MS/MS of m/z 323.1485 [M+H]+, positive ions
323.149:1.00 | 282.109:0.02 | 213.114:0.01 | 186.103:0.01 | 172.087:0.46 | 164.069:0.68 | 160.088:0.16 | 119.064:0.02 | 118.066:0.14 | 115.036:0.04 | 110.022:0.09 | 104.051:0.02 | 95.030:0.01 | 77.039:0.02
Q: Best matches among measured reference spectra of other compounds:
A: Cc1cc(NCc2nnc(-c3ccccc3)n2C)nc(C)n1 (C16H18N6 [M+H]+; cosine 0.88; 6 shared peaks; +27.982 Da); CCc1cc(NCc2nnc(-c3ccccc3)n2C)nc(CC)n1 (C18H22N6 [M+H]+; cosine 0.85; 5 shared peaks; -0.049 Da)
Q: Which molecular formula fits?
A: C16H17F3N4
Q: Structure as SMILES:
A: C(c1nnc(-c2ccccc2)n1C)N1CC2CC1(C(F)(F)F)C2
Q: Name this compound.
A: 2-[(4-methyl-5-phenyl-4H-1,2,4-triazol-3-yl)methyl]-1-(trifluoromethyl)-2-azabicyclo[2.1.1]hexane
Q: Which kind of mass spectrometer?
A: Bruker timsTOF Pro 2
Q: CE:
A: stepped 20/40/60 eV
Q: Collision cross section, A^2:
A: 169.2
